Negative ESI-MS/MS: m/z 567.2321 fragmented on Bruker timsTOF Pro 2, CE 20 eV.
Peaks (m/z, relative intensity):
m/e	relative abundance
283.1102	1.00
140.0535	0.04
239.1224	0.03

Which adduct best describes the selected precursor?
[2M-H]-
Predicted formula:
C13H20N2O3S
Assign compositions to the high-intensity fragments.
140.0535 C7H10NS-
Please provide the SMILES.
CCCN(CC(=O)O)C(=O)c1scnc1C(C)(C)C
Identify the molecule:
2-[1-(4-tert-butyl-1,3-thiazol-5-yl)-N-propylformamido]acetic acid
